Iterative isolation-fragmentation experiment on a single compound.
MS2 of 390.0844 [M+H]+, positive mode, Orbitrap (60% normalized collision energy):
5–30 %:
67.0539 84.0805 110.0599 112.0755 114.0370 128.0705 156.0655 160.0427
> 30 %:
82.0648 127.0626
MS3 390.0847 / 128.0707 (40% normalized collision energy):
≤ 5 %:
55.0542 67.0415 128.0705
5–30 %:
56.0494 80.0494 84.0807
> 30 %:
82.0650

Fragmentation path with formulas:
C14H15F3N5O3S+, minus C8H5F3N4OS gives C6H10NO2+
{"formula": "C14H14F3N5O3S", "class": "Organoheterocyclic compounds / Triazolopyridazines", "smiles": "O=C(O)C1CCN(C(=O)CSc2ccc3nnc(C(F)(F)F)n3n2)CC1"}
